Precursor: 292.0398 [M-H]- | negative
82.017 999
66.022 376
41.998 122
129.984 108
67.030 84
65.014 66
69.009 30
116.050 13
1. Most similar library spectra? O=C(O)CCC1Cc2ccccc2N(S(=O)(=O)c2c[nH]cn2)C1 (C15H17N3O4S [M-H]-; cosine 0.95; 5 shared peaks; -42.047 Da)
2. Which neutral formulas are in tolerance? C12H11N3O4S (+0.2 ppm), C10H5F2N7O2 (-0.7 ppm), C7H14F2NO7P (-1.8 ppm), C8H14ClF2NO6 (-2.4 ppm), C13H12FN3S2 (+4.8 ppm); 29 CHNOPSFCl formulas within 5 ppm
3. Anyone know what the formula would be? C12H11N3O4S
4. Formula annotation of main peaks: 129.984 C3H2N2O2S-; 67.030 C3H3N2-; 66.022 C3H2N2-; 65.014 C3HN2-
5. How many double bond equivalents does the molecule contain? 9
6. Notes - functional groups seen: carboxylic acid, aniline nitrogen, sulfonamide, benzene ring, imidazole
7. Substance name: 1-(1H-imidazole-4-sulfonyl)-2,3-dihydro-1H-indole-5-carboxylic acid
8. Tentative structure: c1(S(=O)(=O)N2CCc3cc(C(=O)O)ccc32)cnc[nH]1
9. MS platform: Orbitrap ID-X
10. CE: 60% (normalized)
